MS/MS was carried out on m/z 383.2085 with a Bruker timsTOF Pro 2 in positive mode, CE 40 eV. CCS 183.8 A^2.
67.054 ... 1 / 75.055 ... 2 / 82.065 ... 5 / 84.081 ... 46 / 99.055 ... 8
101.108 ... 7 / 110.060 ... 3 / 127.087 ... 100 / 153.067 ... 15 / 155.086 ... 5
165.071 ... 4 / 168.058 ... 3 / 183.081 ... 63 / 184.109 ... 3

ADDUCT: [M+H]+
CANDIDATE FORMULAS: C21H26N4O3 (+1.9 ppm), C17H31FO8 (+2.4 ppm), C17H32ClFN2O4 (-5.9 ppm), C13H27FN6O6 (+9.5 ppm); 62 CHNOPSFCl formulas within 10 ppm
FORMULA: C21H26N4O3
FRAGMENTS: 183.081 C13H11O+, 153.067 C7H9N2O2+, 127.087 C6H11N2O+, 99.055 C4H7N2O+, 84.081 C5H10N+
GROUPS: urea, benzene ring, piperidine
SMILES: CNC(=O)NC1CCN(C(=O)NCc2cccc(Oc3ccccc3)c2)CC1
